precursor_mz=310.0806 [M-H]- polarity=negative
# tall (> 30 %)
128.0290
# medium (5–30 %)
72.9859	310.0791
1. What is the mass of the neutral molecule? 311.0875
2. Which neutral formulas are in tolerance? C12H23ClNO2PS (+1.0 ppm), C12H17N5OS2 (+1.4 ppm), C9H15F2N5O3S (+4.9 ppm), C10H14N7O3P (-5.5 ppm), C10H17NO10 (+8.5 ppm); 51 CHNOPSFCl formulas within 10 ppm
3. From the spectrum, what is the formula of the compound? C12H17N5OS2
4. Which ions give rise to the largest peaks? 128.0290 C4H6N3S-
5. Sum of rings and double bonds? 7
6. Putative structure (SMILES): C(C)(CNC(=O)Nc1nnc(CC)s1)c1ncc(C)s1
7. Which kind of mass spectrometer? Bruker timsTOF Pro 2
8. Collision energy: stepped 20/40/60 eV
9. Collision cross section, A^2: 180.4
